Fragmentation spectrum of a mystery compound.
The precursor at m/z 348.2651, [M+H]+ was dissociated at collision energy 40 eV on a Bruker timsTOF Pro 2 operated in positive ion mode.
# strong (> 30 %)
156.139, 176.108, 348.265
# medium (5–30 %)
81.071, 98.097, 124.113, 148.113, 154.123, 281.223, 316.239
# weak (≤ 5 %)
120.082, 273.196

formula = C20H33N3O2
smiles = COCCN1CCC(CNC(=O)C2CCC(n3cccc3)CC2)CC1
